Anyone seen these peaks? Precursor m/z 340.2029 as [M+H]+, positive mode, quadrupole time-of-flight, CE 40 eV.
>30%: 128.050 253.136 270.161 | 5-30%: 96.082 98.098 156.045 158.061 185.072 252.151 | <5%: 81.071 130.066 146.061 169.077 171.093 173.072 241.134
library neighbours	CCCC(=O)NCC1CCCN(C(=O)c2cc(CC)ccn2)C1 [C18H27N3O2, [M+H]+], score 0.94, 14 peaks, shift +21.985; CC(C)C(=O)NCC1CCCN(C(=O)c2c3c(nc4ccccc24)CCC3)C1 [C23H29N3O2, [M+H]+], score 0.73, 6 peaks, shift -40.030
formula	C20H25N3O2
precursor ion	C20H26N3O2+
fragments	270.161 C16H20N3O+; 253.136 C16H17N2O+; 128.050 C9H6N+
smiles	CCCC(=O)NCC1CCCN(C(=O)c2ccc3ccccc3n2)C1
name	N-{[1-(quinoline-2-carbonyl)piperidin-3-yl]methyl}butanamide
